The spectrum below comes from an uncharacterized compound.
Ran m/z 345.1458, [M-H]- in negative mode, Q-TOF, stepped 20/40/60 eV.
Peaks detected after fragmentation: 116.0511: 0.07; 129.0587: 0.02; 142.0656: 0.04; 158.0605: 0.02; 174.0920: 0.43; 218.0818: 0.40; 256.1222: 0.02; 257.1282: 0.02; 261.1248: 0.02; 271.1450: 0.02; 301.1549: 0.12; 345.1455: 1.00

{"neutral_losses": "CO2 (carbon dioxide) to 301.1549", "formula": "C18H22N2O5", "smiles": "COCCn1cc(C(=O)N2CCOC(CC(=O)O)C2)c2ccccc21"}
